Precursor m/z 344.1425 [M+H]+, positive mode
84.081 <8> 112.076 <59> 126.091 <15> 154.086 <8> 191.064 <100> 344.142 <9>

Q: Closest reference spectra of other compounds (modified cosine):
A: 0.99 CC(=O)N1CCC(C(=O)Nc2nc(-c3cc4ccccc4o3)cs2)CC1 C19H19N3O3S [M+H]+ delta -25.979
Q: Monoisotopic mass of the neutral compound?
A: 343.1354
Q: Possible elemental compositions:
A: C10H17N9O5 (-0.1 ppm), C18H21N3O2S (-0.7 ppm), C12H20F3N3O5 (-0.8 ppm), C15H22FN3O3S (-4.0 ppm); 27 CHNOPSFCl formulas within 5 ppm
Q: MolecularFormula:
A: C18H21N3O2S
Q: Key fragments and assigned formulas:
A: 191.064 C10H11N2S+, 154.086 C8H12NO2+, 126.091 C7H12NO+, 112.076 C6H10NO+, 84.081 C5H10N+
Q: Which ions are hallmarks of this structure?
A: 84.081 = tetrahydropyridinium (piperidine type)
Q: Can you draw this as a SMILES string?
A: CC(=O)N1CCC(C(=O)Nc2nc(-c3ccccc3C)cs2)CC1
Q: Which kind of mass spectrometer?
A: Orbitrap ID-X
Q: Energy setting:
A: NCE 30%
